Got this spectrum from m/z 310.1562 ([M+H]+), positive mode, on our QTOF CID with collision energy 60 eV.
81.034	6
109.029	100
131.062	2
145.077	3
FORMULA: C18H19N3O2
FRAGMENTS: 109.029 C6H5O2+; 81.034 C5H5O+
SMILES: Cc1ccoc1C(=O)N1CCCN(c2ccccc2C#N)CC1
